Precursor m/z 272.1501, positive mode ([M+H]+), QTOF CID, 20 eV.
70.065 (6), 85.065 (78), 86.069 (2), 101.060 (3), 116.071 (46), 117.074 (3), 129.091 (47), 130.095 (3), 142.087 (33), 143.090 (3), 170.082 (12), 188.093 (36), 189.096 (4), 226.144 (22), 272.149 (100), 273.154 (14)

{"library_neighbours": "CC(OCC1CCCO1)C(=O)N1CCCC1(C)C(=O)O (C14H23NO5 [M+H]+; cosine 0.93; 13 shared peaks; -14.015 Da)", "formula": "C13H21NO5", "precursor_ion": "C13H22NO5+", "fragments": "226.144 C12H20NO3+, 188.093 C8H14NO4+, 170.082 C8H12NO3+, 142.087 C7H12NO2+, 129.091 C7H13O2+, 116.071 C5H10NO2+, 85.065 C5H9O+, 70.065 C4H8N+", "smiles": "CC(OCC1CCCO1)C(=O)N1CCCC1C(=O)O"}
